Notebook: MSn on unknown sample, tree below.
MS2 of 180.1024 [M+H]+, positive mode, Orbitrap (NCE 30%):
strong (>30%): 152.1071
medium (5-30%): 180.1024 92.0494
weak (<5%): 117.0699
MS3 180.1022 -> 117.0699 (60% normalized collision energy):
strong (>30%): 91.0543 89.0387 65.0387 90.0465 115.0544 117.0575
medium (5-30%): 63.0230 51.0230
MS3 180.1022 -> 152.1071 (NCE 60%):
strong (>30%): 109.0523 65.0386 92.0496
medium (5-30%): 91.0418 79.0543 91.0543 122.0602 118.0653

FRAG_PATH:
C10H14NO2+ -(CH5NO2)-> C9H9+
C10H14NO2+ -(CO)-> C9H14NO+
1. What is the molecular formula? C10H13NO2
2. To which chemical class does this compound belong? Organoheterocyclic compounds > Pyridines and derivatives > Pyridinecarboxylic acids and derivatives
3. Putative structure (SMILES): n1cc(CCCC)ccc1C(=O)O
4. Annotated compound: fusaric acid
